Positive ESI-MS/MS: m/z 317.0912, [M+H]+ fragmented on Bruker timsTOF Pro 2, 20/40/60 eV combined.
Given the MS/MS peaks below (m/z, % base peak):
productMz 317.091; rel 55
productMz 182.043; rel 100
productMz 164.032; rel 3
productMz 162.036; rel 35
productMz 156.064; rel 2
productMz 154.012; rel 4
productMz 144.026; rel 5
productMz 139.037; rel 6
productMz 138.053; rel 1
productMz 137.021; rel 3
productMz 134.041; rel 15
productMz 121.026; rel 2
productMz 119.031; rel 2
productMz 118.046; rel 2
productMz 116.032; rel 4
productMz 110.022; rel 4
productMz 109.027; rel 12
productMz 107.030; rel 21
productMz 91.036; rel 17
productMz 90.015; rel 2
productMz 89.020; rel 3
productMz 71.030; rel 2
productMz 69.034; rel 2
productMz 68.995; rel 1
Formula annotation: C14H12F4N2O2. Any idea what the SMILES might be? C1N(C(=O)c2cc3c(F)cccc3[nH]2)CCC1(O)C(F)(F)F.
